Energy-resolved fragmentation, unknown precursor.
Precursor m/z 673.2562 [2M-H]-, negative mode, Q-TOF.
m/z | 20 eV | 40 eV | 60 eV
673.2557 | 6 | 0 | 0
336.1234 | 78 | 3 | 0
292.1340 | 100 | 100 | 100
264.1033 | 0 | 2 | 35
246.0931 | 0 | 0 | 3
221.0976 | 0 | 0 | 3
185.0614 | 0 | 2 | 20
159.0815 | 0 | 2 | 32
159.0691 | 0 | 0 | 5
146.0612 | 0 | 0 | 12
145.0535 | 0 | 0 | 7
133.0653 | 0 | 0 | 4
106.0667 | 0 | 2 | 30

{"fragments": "336.1234 C20H18NO4-, 292.1340 C19H18NO2-, 264.1033 C17H14NO2-, 185.0614 C12H9O2-, 159.0815 C11H11O-, 146.0612 C9H8NO-, 106.0667 C7H8N-", "formula": "C20H19NO4", "smiles": "O=C(O)Cc1cccc(NC(=O)C2CC23CCOc2ccccc23)c1"}
